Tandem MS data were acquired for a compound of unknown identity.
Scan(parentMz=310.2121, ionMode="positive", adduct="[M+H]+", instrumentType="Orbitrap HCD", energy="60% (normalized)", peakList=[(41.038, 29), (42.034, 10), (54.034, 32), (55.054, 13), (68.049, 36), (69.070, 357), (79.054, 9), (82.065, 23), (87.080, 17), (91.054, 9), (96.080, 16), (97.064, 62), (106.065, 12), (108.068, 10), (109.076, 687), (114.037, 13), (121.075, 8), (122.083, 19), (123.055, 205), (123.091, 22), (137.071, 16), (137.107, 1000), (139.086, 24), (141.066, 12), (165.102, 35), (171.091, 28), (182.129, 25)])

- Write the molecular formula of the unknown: C16H27N3O3
- Write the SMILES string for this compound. CCn1nc(C)c(CC(=O)NC(C)(C)CCC(=O)OC)c1C
